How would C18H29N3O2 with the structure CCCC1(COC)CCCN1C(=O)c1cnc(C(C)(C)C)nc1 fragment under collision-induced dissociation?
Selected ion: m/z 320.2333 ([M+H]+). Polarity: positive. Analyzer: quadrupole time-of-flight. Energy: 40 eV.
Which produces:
strong [above 30% of base peak] at m/z 163.0871,82.0292,165.1024,156.1388,111.0921,113.0966.
medium [5-30%] at m/z 135.0923,124.1125.
Ion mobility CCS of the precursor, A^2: 186.1
